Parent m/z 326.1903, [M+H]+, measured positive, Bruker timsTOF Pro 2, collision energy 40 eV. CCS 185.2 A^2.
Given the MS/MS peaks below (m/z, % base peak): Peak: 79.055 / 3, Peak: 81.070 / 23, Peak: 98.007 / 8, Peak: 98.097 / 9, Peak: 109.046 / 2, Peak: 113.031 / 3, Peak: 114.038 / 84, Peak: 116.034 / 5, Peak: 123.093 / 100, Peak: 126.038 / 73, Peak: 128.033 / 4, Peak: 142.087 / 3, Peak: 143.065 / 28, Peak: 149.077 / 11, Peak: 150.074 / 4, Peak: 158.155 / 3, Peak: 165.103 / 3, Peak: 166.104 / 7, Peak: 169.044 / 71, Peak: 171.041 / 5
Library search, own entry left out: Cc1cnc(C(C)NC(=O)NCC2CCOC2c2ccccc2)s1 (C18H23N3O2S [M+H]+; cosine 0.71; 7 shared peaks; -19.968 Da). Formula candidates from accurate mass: C16H27N3O2S (+1.9 ppm), C15H32ClNO2S (-3.7 ppm), C13H31N3O2S2 (-8.4 ppm); 26 CHNOPSFCl formulas within 10 ppm. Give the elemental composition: C16H27N3O2S. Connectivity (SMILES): C(=O)(NCC(C)c1nccs1)NC1CCC(OC(C)C)CC1.
